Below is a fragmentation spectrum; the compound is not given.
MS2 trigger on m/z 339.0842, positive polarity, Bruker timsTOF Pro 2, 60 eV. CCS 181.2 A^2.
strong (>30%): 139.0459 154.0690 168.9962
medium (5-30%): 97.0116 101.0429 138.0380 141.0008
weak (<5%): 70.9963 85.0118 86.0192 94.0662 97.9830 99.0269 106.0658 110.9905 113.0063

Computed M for [M+H]+: 339.0842 - 1.0073 = 338.0769
Elemental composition C15H18N2O3S2 (+3.1 ppm, RDBE 8), picked from 107 formulas within 10 ppm.
Here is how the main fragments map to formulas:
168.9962 C7H5O3S+, loss of C8H14N2S
154.0690 C8H12NS+, loss of C7H7NO3S
141.0008 C6H5O2S+, loss of C9H14N2OS
139.0459 C7H9NS+, loss of C8H10NO3S
138.0380 C7H8NS+, loss of C8H11NO3S
110.9905 C5H3OS+, loss of C10H16N2O2S
97.9830 C4H2OS+, loss of C11H17N2O2S
97.0116 C5H5S+, loss of C10H14N2O3S
Substructures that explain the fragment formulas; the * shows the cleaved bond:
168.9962 *C(=O)c1ccc(C(=O)OC)s1
154.0690 *CCc1nc(CC)c(C)s1
141.0008 *c1ccc(C(=O)OC)s1
139.0459 *Cc1nc(CC)c(C)s1
We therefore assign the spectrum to CCc1nc(CCNC(=O)c2ccc(C(=O)OC)s2)sc1C, a compound of formula C15H18N2O3S2.
